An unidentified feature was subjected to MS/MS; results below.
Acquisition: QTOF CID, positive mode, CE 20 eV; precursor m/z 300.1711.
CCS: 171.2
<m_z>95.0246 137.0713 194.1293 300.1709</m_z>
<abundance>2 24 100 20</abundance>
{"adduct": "[M+H]+", "neutral_mass": "299.1634", "precursor_ion": "C17H22N3O2+", "fragments": "194.1293 C10H16N3O+; 137.0713 C7H9N2O+", "formula": "C17H21N3O2", "rdbe": "9", "groups": "amide, benzene ring, pyrazole", "smiles": "CC1CN(C(=O)c2ccn(C(C)C)n2)Cc2ccccc2O1"}
